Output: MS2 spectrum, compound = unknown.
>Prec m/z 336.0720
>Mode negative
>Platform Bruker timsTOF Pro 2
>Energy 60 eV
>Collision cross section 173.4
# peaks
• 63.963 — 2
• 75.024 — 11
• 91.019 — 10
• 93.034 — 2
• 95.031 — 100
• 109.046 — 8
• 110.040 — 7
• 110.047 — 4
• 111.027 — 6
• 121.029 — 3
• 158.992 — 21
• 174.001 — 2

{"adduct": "[M-H]-", "formula": "C16H16FNO4S", "smiles": "CC(C)(NS(=O)(=O)c1cccc(F)c1)c1ccc2c(c1)OCO2"}
